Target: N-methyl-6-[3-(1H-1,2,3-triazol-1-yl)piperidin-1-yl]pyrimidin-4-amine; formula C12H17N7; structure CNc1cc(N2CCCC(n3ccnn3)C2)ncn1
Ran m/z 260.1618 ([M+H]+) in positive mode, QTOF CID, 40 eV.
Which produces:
high (above 30% of base peak): 109.0641 [C5H7N3+],137.0829 [C6H9N4+],163.0986 [C8H11N4+],177.1143 [C9H13N4+],191.1300 [C10H15N4+]
mid (5-30%): 149.0843 [C7H9N4+],151.0990 [C7H11N4+]
